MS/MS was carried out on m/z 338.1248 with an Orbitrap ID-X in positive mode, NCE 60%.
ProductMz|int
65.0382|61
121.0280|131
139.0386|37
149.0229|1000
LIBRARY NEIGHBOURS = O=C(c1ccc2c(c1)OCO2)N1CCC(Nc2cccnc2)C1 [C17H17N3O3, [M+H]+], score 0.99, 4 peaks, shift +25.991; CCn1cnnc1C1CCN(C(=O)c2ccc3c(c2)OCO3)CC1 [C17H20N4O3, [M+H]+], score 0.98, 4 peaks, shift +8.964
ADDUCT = [M+H]+
NEUTRAL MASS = 337.1175
CANDIDATE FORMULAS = C17H15N5O3 (+0.1 ppm), C16H23Cl2F2N (-0.1 ppm), C10H20F4N3O3P (-0.9 ppm); 29 CHNOPSFCl formulas within 5 ppm
FORMULA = C17H15N5O3
FRAGMENTS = 149.0229 C8H5O3+, 121.0280 C7H5O2+, 65.0382 C5H5+
SMILES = Cn1cc(-c2nccnc2CNC(=O)c2ccc3c(c2)OCO3)cn1
